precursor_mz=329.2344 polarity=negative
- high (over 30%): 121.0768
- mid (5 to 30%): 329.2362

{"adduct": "[M-H]-", "candidate_formulas": "C19H38S2 (+0.6 ppm), C19H30N4O (-0.9 ppm), C18H34O5 (+3.2 ppm), C12H27FN10 (+3.8 ppm), C16H31FN4O2 (-4.3 ppm); 7 CHNOPSFCl formulas within 5 ppm", "formula": "C19H30N4O", "fragments": "121.0768 C7H9N2-", "smiles": "Cc1ccc(NC(=O)NCC2CCCN2C2CCCCC2)c(C)n1", "instrument": "Orbitrap ID-X", "collision_energy": "merged NCE 20/30/60"}
